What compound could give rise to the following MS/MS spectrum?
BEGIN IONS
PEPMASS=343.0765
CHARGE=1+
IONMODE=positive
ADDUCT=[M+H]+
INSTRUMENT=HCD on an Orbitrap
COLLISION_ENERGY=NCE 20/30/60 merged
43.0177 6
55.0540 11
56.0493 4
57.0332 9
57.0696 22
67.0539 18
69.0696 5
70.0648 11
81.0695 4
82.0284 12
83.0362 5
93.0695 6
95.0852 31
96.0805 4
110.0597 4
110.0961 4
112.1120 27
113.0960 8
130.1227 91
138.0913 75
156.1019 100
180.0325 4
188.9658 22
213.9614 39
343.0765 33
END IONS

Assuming [M+H]+, what neutral mass results? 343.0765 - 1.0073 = 342.0692 Da.
Allowing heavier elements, C13H19BrN4O2 fits at +0.3 ppm (RDBE 6).
Product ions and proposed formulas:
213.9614 C6H5BrN3O+, loss of C7H15NO
156.1019 C8H14NO2+, loss of C5H6BrN3
138.0913 C8H12NO+, loss of C5H8BrN3O
130.1227 C7H16NO+, loss of C6H4BrN3O
112.1120 C7H14N+, loss of C6H6BrN3O2
95.0852 C7H11+, loss of C6H9BrN4O2
82.0284 C4H4NO+, loss of C9H16BrN3O
67.0539 C5H7+, loss of C8H13BrN4O2
57.0696 C4H9+, loss of C9H11BrN4O2; butyl cation
Assign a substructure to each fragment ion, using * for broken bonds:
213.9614 *C(=O)NCc1ncc(Br)cn1
156.1019 *C(=O)N1CCC(O)C(C)(C)C1
138.0913 *C(=O)N1CCC(*)C(C)(C)C1
130.1227 *N1CCC(O)C(C)(C)C1
Spectrum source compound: CC1(C)CN(C(=O)NCc2ncc(Br)cn2)CCC1O, C13H19BrN4O2.
